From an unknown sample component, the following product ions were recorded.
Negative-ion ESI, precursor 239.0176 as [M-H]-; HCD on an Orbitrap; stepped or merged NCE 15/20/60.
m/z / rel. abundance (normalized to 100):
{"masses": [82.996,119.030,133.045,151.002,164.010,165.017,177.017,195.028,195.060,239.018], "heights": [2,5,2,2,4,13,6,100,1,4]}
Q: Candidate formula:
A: C11H9FO3S
Q: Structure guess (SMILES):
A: COCc1c(C(=O)O)sc2cccc(F)c12
